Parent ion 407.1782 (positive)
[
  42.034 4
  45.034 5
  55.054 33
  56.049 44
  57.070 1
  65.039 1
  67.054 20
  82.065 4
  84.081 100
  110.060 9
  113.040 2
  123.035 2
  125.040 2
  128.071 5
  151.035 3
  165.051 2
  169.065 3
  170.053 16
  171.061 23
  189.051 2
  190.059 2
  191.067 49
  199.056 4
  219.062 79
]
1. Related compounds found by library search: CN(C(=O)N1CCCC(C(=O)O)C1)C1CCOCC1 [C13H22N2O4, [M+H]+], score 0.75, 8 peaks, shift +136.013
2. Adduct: [M+H]+
3. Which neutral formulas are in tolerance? C16H30N4O4S2 (+0.2 ppm), C21H24F2N2O4 (+1.3 ppm), C10H31N8O3PS2 (+2.7 ppm), C18H31ClN2O4S (+4.0 ppm), C16H33ClF2N2OS2 (+4.5 ppm); 66 CHNOPSFCl formulas within 5 ppm
4. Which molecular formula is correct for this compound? C21H24F2N2O4
5. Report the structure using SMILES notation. O=C(NCc1ccc(Oc2ccccc2F)c(F)c1)N1CCC(OCCO)CC1
6. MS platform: Orbitrap ID-X
7. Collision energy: 60% (normalized)
